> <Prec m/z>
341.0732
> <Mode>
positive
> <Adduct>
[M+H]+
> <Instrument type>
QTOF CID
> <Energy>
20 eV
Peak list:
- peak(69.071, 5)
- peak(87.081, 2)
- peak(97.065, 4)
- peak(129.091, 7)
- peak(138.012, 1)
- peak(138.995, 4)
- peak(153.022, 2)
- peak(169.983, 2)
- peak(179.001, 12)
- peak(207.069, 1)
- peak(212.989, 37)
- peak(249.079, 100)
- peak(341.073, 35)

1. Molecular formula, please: C15H17ClN2O3S
2. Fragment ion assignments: 212.989 C8H6ClN2OS+; 179.001 C8H4ClN2O+; 129.091 C7H13O2+; 97.065 C6H9O+; 69.071 C5H9+
3. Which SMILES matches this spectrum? CCCCC(Sc1nnc(-c2ccccc2Cl)o1)C(=O)OC
